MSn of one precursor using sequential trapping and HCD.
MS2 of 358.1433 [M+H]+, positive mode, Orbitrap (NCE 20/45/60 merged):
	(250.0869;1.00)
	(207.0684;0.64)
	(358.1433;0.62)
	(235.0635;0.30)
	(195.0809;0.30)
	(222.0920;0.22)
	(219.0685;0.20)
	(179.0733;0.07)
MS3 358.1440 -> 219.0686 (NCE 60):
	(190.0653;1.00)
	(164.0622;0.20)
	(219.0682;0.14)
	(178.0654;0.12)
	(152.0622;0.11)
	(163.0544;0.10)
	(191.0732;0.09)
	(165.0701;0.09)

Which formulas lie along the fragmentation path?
C23H20NO3+ -(C8H11O2)-> C15H9NO+
So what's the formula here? C23H19NO3
Output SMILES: COc1ccc(C(=C2C(=O)Nc3ccccc32)c2ccc(OC)cc2)cc1
